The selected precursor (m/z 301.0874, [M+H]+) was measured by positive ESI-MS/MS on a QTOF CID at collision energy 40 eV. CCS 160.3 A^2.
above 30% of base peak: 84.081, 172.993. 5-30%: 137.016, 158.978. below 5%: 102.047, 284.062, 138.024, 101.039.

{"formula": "C14H18Cl2N2O", "smiles": "NC1CCCN(C(=O)CCc2cccc(Cl)c2Cl)C1"}
